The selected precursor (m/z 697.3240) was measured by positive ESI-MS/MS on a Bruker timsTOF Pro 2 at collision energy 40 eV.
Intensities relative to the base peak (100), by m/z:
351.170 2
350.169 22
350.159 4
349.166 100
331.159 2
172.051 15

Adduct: [2M+H]+
Formula: C20H20N4O2
Smiles: O=C(c1ccc(-c2ncn[nH]2)cc1)N1CCC(CO)(c2ccccc2)C1
